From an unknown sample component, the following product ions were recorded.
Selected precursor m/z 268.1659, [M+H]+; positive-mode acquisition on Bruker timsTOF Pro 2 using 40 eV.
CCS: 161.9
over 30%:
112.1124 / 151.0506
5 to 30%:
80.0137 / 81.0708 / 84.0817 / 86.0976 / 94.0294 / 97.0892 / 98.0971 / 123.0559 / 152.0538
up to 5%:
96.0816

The [M+H]+ assignment implies a neutral mass of 268.1659 - 1.0073 = 267.1586 Da.
Even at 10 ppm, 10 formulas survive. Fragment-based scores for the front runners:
C13H21N3O3 +1.2 ppm, 98%
C8H22ClN7O +4.4 ppm, 76%
C11H18FN7 -8.0 ppm, 42%
C13H21F4N -8.9 ppm, 42%
Most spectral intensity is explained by C13H21N3O3; it sits at +1.2 ppm with RDBE 5.
Given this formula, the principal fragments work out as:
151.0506 C7H7N2O2+, loss of C6H15NO
123.0559 C6H7N2O+, loss of C7H15NO2
112.1124 C7H14N+, loss of C6H8N2O3
94.0294 C5H4NO+, loss of C8H18N2O2
86.0976 C5H12N+, loss of C8H10N2O3
Substructures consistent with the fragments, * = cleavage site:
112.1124 *CCN(C)CC(*)(C)C
86.0976 *N(C)CC(*)(C)C
Verdict: COC(=O)c1cnoc1CN1CCN(C)CC1(C)C (formula C13H21N3O3).
